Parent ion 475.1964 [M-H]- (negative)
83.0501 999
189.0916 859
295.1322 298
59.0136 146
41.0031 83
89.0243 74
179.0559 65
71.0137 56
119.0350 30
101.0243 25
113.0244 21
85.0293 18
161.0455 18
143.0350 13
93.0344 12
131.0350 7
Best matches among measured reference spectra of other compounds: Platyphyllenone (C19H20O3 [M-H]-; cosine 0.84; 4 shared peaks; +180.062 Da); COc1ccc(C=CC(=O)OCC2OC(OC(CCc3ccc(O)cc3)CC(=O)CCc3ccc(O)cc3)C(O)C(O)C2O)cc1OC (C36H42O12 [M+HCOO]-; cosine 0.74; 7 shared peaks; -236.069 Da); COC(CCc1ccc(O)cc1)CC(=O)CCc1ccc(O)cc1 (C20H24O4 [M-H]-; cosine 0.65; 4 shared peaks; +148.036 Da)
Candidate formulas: C14H25F5N10O3 (+1.2 ppm), C23H38Cl2N2O2S (+1.2 ppm), C14H34ClFN10OS2 (+1.2 ppm), C25H32O9 (-2.0 ppm), C29H32O4S (+3.2 ppm); 121 CHNOPSFCl formulas within 5 ppm
What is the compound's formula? C25H32O9
Peak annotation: 189.0916 C12H13O2-, 83.0501 C5H7O-, 59.0136 C2H3O2-
Any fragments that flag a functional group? 113.0244 = hexuronic-acid or hexose ring fragment, 59.0136 = acetate or sugar cross-ring ion
Predicted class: Linear diarylheptanoids
From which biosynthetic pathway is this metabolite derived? Shikimates and Phenylpropanoids; Diarylheptanoids; Linear diarylheptanoids
2D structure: O=C(CCc1ccc(O)cc1)CC(CCc1ccc(O)cc1)OC1OC(CO)C(O)C(O)C1O
Identify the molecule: 1,7-bis(4-hydroxyphenyl)-5-[(2R,3R,4S,5S,6R)-3,4,5-trihydroxy-6-(hydroxymethyl)oxan-2-yl]oxyheptan-3-one
Which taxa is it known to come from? Betula platyphylla, Betula pendula, Alnus japonica and others
Instrument: Orbitrap ID-X, MSn scans merged into one pseudo-MS2
Energy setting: merged NCE 15/20/40/60
